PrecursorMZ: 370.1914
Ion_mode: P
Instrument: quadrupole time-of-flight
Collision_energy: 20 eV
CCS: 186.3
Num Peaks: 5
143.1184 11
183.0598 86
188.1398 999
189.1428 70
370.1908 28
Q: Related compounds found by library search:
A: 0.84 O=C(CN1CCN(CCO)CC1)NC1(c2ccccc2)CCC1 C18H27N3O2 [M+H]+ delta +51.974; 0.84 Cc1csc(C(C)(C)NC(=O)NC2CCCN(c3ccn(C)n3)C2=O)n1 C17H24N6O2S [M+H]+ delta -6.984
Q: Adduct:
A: [M+H]+
Q: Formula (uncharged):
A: C16H27N5O3S
Q: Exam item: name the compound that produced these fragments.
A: N-(5-tert-butyl-1,3-thiazol-2-yl)-2-{[(carbamoylmethyl)(methyl)amino]methyl}morpholine-4-carboxamide
Q: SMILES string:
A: CN(CC(N)=O)CC1CN(C(=O)Nc2ncc(C(C)(C)C)s2)CCO1
